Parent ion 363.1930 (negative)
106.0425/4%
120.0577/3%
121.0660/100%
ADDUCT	[M+HCOO]-
FORMULA	C18H26N2O3
SMILES	Cc1cc(C)cc(OCCNC(=O)CCNC(=O)C2CC2C)c1
INSTRUMENT	Bruker timsTOF Pro 2
COLLISION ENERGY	60 eV
CCS	193.7
